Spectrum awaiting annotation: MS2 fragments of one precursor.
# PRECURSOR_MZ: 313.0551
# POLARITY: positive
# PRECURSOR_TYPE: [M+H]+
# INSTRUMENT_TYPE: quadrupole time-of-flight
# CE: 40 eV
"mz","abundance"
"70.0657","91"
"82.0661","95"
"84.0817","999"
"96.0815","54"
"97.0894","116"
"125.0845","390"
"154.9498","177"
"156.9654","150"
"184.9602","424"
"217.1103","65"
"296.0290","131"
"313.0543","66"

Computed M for [M+H]+: 313.0551 - 1.0073 = 312.0478
Elemental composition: C13H17BrN2O2, +1.5 ppm, RDBE 6.
Fragment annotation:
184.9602 C7H6BrO+, loss of C6H12N2O
156.9654 C6H6Br+, loss of C7H12N2O2
154.9498 C6H4Br+, loss of C7H14N2O2
125.0845 C7H11NO+, loss of C6H7BrNO
84.0817 C5H10N+, loss of C8H8BrNO2
Substructures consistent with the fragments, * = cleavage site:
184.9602 *COc1cccc(Br)c1
156.9654 *c1cccc(Br)c1
154.9498 *c1cccc(Br)c1
125.0845 *CC(=O)N1CCCC1C*
The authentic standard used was 1-[2-(aminomethyl)pyrrolidin-1-yl]-2-(3-bromophenoxy)ethan-1-one, C13H17BrN2O2, SMILES NCC1CCCN1C(=O)COc1cccc(Br)c1.
